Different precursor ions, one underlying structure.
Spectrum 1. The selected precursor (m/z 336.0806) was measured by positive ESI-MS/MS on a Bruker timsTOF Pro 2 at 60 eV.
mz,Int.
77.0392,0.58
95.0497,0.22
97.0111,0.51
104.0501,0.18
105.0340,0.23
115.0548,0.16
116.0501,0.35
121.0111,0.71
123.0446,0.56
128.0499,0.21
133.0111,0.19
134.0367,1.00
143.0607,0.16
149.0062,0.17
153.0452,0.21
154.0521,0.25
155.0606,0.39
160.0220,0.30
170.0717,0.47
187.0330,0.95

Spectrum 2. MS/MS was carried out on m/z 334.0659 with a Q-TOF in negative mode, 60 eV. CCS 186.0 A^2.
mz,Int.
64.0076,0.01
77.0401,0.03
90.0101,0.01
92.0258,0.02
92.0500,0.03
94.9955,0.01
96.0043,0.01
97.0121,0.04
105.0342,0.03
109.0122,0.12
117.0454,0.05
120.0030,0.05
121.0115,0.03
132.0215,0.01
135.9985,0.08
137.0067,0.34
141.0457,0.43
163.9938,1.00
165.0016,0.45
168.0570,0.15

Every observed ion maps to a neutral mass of 335.0733 from 336.0806 as [M+H]+; 335.0732 from 334.0659 as [M-H]-.
Q: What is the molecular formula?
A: C18H13N3O2S
Q: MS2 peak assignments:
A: from the [M-H]- precursor, 141.0457 C9H5N2-; 77.0401 C6H5-
Q: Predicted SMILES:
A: Oc1ccc(-c2csc(-c3cnn(-c4ccccc4)c3)n2)c(O)c1
Q: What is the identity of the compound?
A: 4-[2-(1-phenyl-1H-pyrazol-4-yl)-1,3-thiazol-4-yl]benzene-1,3-diol
